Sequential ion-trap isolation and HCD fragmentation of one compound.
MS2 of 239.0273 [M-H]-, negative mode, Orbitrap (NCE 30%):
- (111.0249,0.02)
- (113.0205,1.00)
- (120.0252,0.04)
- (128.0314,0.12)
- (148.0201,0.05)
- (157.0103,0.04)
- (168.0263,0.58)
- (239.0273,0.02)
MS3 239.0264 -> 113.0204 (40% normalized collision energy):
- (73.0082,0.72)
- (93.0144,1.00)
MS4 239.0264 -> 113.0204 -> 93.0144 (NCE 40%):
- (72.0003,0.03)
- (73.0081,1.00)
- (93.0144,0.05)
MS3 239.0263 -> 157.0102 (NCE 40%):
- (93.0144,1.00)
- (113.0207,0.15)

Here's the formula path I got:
C10H5F2N2O3- -(C4H2N2O3)-> C6H3F2- -(FH)-> C6H2F-
Question: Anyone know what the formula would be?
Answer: C10H6F2N2O3
Question: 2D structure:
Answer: O=C(O)c1nn(-c2ccc(F)cc2F)cc1O
